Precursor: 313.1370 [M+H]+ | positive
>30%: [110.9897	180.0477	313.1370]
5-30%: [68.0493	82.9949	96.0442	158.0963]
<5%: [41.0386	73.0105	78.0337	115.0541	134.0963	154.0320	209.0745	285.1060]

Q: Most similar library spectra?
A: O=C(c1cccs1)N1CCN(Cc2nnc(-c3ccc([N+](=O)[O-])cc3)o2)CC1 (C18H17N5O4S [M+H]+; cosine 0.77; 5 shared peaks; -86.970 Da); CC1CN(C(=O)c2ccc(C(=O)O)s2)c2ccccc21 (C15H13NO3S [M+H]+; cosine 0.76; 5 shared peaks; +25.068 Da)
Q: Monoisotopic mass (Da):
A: 312.1296
Q: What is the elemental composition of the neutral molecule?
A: C18H20N2OS
Q: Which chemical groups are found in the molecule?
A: amide, tertiary amine, benzene ring, pyrrolidine, thiophene
Q: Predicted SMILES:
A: O=C(c1ccsc1)N1CCC(N2CCc3ccccc3C2)C1
Q: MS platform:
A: Orbitrap ID-X, MSn scans merged into one pseudo-MS2
Q: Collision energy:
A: NCE 20/40/45/60 merged
